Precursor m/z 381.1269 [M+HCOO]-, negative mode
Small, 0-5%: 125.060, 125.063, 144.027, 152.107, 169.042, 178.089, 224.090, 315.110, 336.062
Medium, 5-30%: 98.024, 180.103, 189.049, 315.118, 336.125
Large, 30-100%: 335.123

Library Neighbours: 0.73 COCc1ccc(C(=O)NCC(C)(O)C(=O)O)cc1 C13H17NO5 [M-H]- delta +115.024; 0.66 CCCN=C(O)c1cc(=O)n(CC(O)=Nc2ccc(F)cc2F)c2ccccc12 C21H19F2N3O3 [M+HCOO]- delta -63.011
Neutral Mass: 336.1297
Candidate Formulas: C8H20F3N6O3P (+0.1 ppm), C14H19F3N2O4 (-3.0 ppm), C13H22F2N4S2 (+9.8 ppm); 63 CHNOPSFCl formulas within 10 ppm
Formula: C14H19F3N2O4
Neutral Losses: CH2O2 (formic acid from the adduct) to 335.123
Smiles: O=C(O)C1CCC(NC(=O)C2CC(=O)N(CC(F)(F)F)C2)CC1
Instrument: Bruker timsTOF Pro 2
Collision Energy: 20/40/60 eV combined
Ccs: 183.4
